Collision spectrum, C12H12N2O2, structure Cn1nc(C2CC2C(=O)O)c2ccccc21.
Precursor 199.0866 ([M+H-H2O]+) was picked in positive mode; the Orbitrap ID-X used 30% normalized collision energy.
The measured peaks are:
| m/z | abundance |
| :--- | :--- |
| 144.081 | 164 |
| 154.065 | 52 |
| 156.068 | 86 |
| 170.084 | 29 |
| 171.092 | 1000 |
| 199.087 | 240 |
